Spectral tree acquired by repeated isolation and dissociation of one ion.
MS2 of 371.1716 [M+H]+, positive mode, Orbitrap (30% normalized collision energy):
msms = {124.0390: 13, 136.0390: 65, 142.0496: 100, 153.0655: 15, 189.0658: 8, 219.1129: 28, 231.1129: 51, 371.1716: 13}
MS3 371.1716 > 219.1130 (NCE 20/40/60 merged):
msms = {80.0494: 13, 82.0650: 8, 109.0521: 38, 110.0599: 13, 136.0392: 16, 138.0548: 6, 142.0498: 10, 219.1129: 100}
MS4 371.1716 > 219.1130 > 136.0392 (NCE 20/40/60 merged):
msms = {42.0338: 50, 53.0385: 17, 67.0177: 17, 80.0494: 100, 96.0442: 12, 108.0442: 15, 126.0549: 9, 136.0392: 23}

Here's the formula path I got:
C19H23N4O4+ -(C7H8N2O2)-> C12H15N2O2+ -(C5H9N)-> C7H6NO2+
Formula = C19H22N4O4
Smiles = Cc1nc(C(=O)N2CC3(CCN(C(=O)c4ccn(C)c(=O)c4)C3)C2)c(C)o1
